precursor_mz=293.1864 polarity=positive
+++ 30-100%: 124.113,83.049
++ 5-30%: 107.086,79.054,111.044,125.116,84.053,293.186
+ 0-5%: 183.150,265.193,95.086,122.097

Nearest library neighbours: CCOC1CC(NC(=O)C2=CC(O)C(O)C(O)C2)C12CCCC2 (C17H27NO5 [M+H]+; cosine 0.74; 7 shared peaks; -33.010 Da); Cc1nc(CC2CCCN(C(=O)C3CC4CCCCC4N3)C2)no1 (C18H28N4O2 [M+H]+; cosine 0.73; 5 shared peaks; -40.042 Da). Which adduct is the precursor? [M+H]+. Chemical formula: C16H24N2O3. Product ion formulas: 124.113 C8H14N+, 111.044 C6H7O2+, 107.086 C8H11+, 83.049 C5H7O+, 79.054 C6H7+. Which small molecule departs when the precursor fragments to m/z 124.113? C8H11NO3. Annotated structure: C12CCC(CC(CNC(C)=O)C1)N2C(=O)C12CC(CO1)C2. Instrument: Bruker timsTOF Pro 2. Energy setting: 40 eV. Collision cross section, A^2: 165.7.
